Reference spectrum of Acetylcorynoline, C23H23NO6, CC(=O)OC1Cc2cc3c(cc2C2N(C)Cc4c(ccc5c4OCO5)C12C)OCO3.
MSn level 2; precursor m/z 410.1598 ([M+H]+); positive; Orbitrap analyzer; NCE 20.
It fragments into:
Peak  mass/charge  rel_int %  Annotation
1  135.044  12  C8H7O2+
2  190.086  11  C11H12NO2+
3  289.087  17  C19H13O3+
4  319.097  27  C20H15O4+
5  321.113  37  C20H17O4+
6  337.108  6  C20H17O5+
7  350.139  57  C21H20NO4+
8  410.160  100  C23H24NO6+
